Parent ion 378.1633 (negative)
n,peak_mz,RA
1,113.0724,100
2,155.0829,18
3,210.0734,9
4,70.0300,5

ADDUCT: [M-H]-
NEUTRAL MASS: 379.1696
CANDIDATE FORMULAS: C13H24F2N7O2P (+2.3 ppm), C22H22FN3O2 (+2.6 ppm), C14H26FN5O4S (+4.3 ppm), C9H24F3N9O2S (-5.3 ppm), C15H19F2N9O (+6.6 ppm); 76 CHNOPSFCl formulas within 10 ppm
FORMULA: C22H22FN3O2
SMILES: NC(=O)C1CCN(C(=O)CCc2c(-c3ccc(F)cc3)[nH]c3ccccc23)C1
INSTRUMENT: Bruker timsTOF Pro 2
COLLISION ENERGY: 40 eV
CCS: 182.4
